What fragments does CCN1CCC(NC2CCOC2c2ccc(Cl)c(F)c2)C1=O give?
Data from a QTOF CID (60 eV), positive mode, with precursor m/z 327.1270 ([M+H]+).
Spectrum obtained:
- DOMINANT (30-100%): 143.007 [C7H5ClF+]
- INTERMEDIATE (5-30%): 107.030 [C7H4F+] / 128.991 [C6H3ClF+] / 133.046 [C9H6F+] / 134.053 [C9H7F+] / 146.054 [C10H7F+] / 161.064 [C10H8FN+] / 162.072 [C10H9FN+] / 185.041
- MINOR (0-5%): 112.077 [C6H10NO+] / 116.991 / 145.046 [C10H6F+] / 168.015 [C9H6ClF+] / 182.018 [C9H6ClFN+] / 184.033 [C9H8ClFN+]
